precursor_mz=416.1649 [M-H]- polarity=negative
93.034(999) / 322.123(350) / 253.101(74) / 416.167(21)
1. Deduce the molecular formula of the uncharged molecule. C21H27N3O4S
2. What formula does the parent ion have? C21H26N3O4S-
3. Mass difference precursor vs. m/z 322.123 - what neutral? C6H6O
4. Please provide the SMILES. CCCS(=O)(=O)N1CCc2ccc(NC(=O)NCCOc3ccccc3)cc2C1
5. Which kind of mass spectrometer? Orbitrap ID-X
6. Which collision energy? 15% (normalized)
